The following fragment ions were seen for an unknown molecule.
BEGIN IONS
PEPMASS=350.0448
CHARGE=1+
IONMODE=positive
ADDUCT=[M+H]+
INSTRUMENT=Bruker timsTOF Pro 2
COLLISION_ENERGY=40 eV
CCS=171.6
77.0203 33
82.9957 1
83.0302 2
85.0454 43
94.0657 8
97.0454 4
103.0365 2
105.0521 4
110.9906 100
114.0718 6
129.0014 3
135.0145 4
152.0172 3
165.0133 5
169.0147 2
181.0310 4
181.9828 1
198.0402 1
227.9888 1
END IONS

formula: C12H13F2N3O3S2
smiles: O=S(=O)(CCC1CC1(F)F)NCc1noc(-c2cccs2)n1
